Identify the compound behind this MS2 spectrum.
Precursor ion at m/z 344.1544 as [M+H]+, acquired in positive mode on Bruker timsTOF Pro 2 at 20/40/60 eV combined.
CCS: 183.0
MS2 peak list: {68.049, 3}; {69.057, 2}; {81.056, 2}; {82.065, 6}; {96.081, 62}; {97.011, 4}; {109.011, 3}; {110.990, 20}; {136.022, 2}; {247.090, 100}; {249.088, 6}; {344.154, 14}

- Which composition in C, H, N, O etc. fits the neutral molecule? C17H21N5OS
- Translate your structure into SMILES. Cc1nc(C)n(CC2CCCN2Cc2cc(-c3cccs3)on2)n1
